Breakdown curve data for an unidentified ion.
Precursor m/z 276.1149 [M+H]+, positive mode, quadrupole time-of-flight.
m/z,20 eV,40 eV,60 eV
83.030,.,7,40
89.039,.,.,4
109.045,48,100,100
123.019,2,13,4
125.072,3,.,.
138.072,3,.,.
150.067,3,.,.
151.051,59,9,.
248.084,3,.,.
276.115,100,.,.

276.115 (C14H15FN3O2+) is most intense at low collision energy but is overtaken by 109.045 (C7H6F+) at high collision energy.
Q: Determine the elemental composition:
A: C14H14FN3O2
Q: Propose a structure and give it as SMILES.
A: O=C(NCc1ccc(F)cc1)c1cnn2c1OCCC2
